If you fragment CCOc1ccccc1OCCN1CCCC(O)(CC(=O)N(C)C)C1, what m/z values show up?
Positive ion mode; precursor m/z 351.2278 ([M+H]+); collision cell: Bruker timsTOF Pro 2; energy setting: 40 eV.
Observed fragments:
strong (>30%): 260.166
medium (5-30%): 95.074 122.097 123.105 137.060 152.108 288.161
